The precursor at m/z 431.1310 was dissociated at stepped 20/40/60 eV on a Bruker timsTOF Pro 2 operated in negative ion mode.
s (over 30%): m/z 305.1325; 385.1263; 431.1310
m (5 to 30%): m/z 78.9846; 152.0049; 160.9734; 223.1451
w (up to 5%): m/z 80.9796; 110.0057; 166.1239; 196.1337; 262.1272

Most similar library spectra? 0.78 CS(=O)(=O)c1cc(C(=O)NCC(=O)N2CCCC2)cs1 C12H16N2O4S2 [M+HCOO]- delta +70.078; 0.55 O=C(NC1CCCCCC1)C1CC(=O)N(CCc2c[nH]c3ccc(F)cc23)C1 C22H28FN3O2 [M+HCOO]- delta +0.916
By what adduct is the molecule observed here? [M+HCOO]-
Suggest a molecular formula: C17H26N2O4S2
Label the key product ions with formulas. 385.1263 C17H25N2O4S2-; 305.1325 C16H21N2O2S-; 160.9734 C5H5O2S2-
List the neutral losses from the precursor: CH2O2 (formic acid from the adduct) to 385.1263
Compound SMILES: CS(=O)(=O)c1ccc(CNC(=O)NC2CCC3(CCOCC3)CC2)s1
Best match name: 3-[(5-methanesulfonylthiophen-2-yl)methyl]-1-{3-oxaspiro[5.5]undecan-9-yl}urea
